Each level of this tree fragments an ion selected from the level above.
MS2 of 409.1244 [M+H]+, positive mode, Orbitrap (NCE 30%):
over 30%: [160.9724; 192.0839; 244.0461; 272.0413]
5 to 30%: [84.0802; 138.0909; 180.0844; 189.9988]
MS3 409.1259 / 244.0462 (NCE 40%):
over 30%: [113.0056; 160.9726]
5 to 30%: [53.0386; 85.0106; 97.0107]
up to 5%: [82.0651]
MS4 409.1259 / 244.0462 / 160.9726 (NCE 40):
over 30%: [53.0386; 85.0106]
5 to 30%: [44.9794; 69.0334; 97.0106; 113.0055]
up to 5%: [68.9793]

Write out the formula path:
C19H25N2O4S2+, minus C9H11NO2 gives C10H14NO2S2+, minus C5H9N gives C5H5O2S2+
1. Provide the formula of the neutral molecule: C19H24N2O4S2
2. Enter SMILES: COc1ccc(NC(=O)C2CCCN(S(=O)(=O)c3ccc(C)s3)C2)cc1C
